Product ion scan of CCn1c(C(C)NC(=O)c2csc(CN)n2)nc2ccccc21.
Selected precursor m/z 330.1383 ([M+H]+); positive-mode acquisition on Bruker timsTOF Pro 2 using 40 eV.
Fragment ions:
strong (>30%): 145.077 [C9H9N2+] 173.108 [C11H13N2+]
medium (5-30%): 141.012 [C5H5N2OS+] 158.085 [C10H10N2+]
weak (<5%): 111.986 [C4H2NOS+] 119.061 [C7H7N2+] 147.093 [C9H11N2+]
